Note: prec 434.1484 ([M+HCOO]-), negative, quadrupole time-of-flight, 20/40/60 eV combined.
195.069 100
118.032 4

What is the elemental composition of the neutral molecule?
C20H24ClN3O3
Give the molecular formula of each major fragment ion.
195.069 C10H12ClN2-
Identify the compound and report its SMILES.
COc1ccc(CNC(=O)N2CCN(c3cccc(Cl)c3)CC2)cc1OC
